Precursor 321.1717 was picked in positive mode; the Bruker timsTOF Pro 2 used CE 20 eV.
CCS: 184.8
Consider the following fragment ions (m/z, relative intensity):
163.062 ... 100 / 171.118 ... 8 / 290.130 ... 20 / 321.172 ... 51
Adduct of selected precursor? [M+H]+
Any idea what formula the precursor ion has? C19H21N4O+
Single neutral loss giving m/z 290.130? CH5N
Elemental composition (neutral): C19H20N4O
functional_groups: benzene ring; pyrimidine
Structure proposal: CCc1ccc(C2=CCN(c3ncnc4onc(C)c34)CC2)cc1
